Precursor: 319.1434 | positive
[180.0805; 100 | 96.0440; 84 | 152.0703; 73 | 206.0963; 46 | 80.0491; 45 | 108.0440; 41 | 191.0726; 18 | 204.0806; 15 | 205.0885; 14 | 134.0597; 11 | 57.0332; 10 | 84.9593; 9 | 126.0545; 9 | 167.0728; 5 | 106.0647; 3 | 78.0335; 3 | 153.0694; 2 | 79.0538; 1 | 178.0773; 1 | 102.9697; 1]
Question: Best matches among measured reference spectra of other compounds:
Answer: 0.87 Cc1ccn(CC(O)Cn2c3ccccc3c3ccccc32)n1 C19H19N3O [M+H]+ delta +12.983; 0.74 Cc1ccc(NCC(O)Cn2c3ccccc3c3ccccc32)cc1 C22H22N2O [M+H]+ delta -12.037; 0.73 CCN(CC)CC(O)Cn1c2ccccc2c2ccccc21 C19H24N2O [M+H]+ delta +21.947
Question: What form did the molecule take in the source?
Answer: [M+H]+
Question: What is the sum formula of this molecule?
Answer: C20H18N2O2
Question: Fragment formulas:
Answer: 206.0963 C15H12N+; 204.0806 C15H10N+; 191.0726 C14H9N+; 180.0805 C13H10N+; 152.0703 C8H10NO2+; 108.0440 C6H6NO+; 96.0440 C5H6NO+; 80.0491 C5H6N+
Question: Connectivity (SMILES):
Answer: OC(COc1ccccn1)Cn1c2ccccc2c2ccccc21
Question: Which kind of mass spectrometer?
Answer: Orbitrap ID-X
Question: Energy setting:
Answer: 60% (normalized)
